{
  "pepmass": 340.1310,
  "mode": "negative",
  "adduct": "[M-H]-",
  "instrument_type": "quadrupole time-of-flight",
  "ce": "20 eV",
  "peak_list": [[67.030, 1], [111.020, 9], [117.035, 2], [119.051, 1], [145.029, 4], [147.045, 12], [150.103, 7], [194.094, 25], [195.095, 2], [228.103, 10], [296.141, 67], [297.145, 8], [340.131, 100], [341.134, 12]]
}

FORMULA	C18H19N3O4
RDBE	11
SMILES	O=C(O)c1cnn(C2CCN(C(=O)C3COc4ccccc43)CC2)c1
NAME	1-[1-(2,3-dihydro-1-benzofuran-3-carbonyl)piperidin-4-yl]-1H-pyrazole-4-carboxylic acid
